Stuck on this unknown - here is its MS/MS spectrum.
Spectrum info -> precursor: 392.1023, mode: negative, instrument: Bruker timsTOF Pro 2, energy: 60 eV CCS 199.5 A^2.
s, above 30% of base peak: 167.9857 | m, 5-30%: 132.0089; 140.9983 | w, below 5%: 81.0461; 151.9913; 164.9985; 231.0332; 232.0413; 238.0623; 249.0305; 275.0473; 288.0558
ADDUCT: [M-H]-
FORMULA: C18H20ClN3O5
SMILES: Cc1cc(C(=O)Nc2ccc(OCC(=O)O)c(Cl)c2)n(C2CCOCC2)n1
